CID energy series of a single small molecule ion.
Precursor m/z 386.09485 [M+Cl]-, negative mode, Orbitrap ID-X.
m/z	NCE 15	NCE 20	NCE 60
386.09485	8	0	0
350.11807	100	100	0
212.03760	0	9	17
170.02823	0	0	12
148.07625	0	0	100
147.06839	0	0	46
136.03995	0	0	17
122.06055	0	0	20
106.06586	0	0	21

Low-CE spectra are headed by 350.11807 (C16H20N3O4S-); high-CE spectra are headed by 148.07625 (C9H10NO-).
Fragments	350.11807 C16H20N3O4S-; 170.02823 C7H8NO2S-; 148.07625 C9H10NO-; 122.06055 C7H8NO-; 106.06586 C7H8N-
Formula	C16H21N3O4S
Smiles	CC(=O)Nc1cc(S(=O)(=O)N2CCN(C3CC3)C(=O)C2)ccc1C
